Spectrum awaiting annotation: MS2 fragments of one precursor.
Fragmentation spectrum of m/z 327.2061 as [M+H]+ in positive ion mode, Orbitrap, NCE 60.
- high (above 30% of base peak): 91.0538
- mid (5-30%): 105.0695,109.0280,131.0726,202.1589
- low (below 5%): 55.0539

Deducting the [M+H]+ adduct from the precursor gives 327.2061 - 1.0073 = 326.1988 Da.
Accurate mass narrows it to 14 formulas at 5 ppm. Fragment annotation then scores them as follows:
C15H27ClN6 +0.8 ppm, 94%
C20H26N2O2 -1.9 ppm, 100%
C13H23FN8O +2.9 ppm, 94%
C13H26N8S -4.0 ppm, 80%
Highest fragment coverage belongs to C20H26N2O2, which deviates by -1.9 ppm and has RDBE 9.
Diagnostic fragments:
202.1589 C14H20N+, loss of C6H7NO2
131.0726 C9H9N+, loss of C11H18NO2
109.0280 C6H5O2+, loss of C14H22N2
105.0695 C8H9+, loss of C12H18N2O2
91.0538 C7H7+, loss of C13H20N2O2; benzyl/tropylium
55.0539 C4H7+, loss of C16H20N2O2
Compound: CCCCCCc1ccc(C(C)=NNC(=O)c2ccoc2C)cc1; Formula: C20H26N2O2
